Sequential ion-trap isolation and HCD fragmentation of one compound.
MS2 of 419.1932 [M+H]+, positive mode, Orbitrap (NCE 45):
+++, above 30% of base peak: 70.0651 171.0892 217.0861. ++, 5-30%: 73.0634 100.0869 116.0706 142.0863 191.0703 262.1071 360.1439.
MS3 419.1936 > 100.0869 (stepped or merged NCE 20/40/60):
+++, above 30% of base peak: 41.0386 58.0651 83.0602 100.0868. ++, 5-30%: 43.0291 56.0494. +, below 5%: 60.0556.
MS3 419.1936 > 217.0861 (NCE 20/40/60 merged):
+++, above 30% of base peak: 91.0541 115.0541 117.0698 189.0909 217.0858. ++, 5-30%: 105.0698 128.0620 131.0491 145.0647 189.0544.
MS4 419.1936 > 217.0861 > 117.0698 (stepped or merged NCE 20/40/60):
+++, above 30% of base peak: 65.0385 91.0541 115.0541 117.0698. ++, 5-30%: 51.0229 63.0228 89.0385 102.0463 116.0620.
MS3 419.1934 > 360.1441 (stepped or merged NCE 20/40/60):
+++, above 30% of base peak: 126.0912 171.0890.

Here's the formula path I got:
C20H27N4O6+ -(C16H17NO6)-> C4H10N3+
C20H27N4O6+ -(C7H14N4O3)-> C13H13O3+ -(C4H4O3)-> C9H9+
C20H27N4O6+ -(CH5N3)-> C19H22NO6+
Formula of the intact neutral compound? C20H26N4O6. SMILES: CCc1cc(=O)oc2cc(OC(C)C(=O)NC(CCCN=C(N)N)C(=O)O)ccc12. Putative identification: EiM08-08824.
